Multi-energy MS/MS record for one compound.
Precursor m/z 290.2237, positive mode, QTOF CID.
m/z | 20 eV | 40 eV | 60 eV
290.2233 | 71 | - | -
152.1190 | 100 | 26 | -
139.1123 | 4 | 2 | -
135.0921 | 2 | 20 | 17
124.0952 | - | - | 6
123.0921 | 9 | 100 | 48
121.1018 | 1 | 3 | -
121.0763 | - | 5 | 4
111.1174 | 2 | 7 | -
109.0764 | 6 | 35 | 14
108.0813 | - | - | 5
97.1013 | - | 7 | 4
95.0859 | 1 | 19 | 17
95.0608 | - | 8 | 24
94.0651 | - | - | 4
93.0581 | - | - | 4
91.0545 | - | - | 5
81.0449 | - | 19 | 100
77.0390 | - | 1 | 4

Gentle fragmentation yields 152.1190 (C8H14N3+) as the main ion, while stronger fragmentation makes 81.0449 (C4H5N2+) the main ion.
{"adduct": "[M+H]+", "formula": "C17H27N3O", "smiles": "O=C(CC1CCCCC1C)N1Cc2cn[nH]c2CC(C)C1"}
